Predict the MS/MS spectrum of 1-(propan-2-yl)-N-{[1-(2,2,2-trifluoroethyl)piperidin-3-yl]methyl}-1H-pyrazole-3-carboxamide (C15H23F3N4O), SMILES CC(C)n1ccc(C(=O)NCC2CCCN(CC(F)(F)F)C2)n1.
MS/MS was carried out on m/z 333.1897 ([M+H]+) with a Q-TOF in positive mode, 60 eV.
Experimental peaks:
95.024 999
97.040 22
112.037 26
126.053 75
137.071 112
Ion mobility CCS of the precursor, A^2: 174.3
